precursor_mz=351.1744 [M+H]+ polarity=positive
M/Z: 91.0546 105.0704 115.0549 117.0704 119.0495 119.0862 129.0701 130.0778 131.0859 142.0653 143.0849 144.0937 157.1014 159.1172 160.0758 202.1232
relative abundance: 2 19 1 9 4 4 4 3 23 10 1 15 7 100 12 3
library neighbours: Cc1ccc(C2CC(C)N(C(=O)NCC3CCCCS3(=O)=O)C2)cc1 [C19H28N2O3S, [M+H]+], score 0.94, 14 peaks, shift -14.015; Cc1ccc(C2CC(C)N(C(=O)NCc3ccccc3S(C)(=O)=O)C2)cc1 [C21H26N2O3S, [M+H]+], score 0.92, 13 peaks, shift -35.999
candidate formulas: C18H26N2O3S (+2.0 ppm), C15H25ClF2N4O (-3.9 ppm), C15H22N6O4 (-8.9 ppm); 53 CHNOPSFCl formulas within 10 ppm
formula: C18H26N2O3S
fragments: 160.0758 C10H10NO+, 159.1172 C12H15+, 157.1014 C12H13+, 144.0937 C11H12+, 142.0653 C10H8N+, 131.0859 C10H11+, 117.0704 C9H9+, 105.0704 C8H9+
smiles: Cc1ccc(C2CC(C)N(C(=O)N(C)C3CCS(=O)(=O)C3)C2)cc1
instrument: Bruker timsTOF Pro 2
collision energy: 40 eV
ccs: 189.6
